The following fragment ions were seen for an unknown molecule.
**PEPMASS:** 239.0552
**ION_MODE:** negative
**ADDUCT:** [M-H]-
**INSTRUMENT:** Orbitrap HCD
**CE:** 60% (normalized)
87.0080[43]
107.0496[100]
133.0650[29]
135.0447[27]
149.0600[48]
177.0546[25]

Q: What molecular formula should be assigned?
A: C11H12O6
Q: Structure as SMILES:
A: C(=O)(O)C(O)(CC(=O)O)Cc1ccc(O)cc1
Q: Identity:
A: Eucomic acid
